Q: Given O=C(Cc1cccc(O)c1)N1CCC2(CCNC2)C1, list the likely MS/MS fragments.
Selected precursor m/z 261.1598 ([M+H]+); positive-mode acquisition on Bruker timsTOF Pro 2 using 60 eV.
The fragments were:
**short (below 5%)** 80.050 [C5H6N+], 82.066 [C5H8N+], 91.055 [C7H7+], 96.081 [C6H10N+], 98.097 [C6H12N+]
**medium (5-30%)** 79.055 [C6H7+], 110.098 [C7H12N+]
**tall (above 30% of base peak)** 77.039 [C6H5+], 107.050 [C7H7O+]
